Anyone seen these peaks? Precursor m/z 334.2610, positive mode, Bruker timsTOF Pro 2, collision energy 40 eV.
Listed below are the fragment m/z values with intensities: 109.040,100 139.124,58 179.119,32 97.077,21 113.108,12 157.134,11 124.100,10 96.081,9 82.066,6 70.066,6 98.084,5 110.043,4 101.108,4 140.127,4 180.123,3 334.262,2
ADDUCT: [M+H]+
NEUTRAL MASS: 333.2529
FORMULA: C18H31N5O
PRECURSOR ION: C18H32N5O+
FRAGMENTS: 179.119 C10H15N2O+; 139.124 C8H15N2+; 124.100 C7H12N2+; 113.108 C6H13N2+; 109.040 C5H5N2O+; 97.077 C5H9N2+; 96.081 C6H10N+; 82.066 C5H8N+
SMILES: CCC(CC)n1ncc(C(=O)N2CC(N3CCN(C)CC3)C2)c1C
